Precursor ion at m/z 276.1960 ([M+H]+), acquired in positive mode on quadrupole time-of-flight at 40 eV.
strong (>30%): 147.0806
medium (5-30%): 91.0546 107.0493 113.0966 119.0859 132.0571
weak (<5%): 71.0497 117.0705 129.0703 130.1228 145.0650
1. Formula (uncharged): C17H25NO2
2. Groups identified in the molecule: phenol; secondary amine; benzene ring
3. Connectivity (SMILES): CCC(NC1CCCc2ccc(O)cc21)C1CCCO1
